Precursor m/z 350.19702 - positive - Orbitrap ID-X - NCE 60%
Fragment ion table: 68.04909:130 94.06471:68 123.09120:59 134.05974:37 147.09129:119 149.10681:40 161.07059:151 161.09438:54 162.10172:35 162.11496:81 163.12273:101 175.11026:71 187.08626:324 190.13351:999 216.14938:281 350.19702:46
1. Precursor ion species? [M+H]+
2. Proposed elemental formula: C20H23N5O
3. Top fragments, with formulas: 216.14938 C13H18N3+; 190.13351 C11H16N3+; 187.08626 C11H11N2O+; 163.12273 C10H15N2+; 162.11496 C10H14N2+; 161.07059 C9H9N2O+; 147.09129 C9H11N2+; 68.04909 C4H6N+
4. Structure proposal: CCc1cc(N2CCN(c3nc4ccccc4o3)CC2)nc(C2CC2)n1
